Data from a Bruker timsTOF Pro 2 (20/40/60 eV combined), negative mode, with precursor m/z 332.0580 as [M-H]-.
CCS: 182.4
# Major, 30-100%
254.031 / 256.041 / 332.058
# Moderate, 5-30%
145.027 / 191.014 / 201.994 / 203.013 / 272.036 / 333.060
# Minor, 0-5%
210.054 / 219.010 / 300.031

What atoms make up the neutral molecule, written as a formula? C14H14F3NO3S. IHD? 7. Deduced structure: COC(=O)C1(NC(=O)c2ccc(C(F)(F)F)cc2)CCSC1.
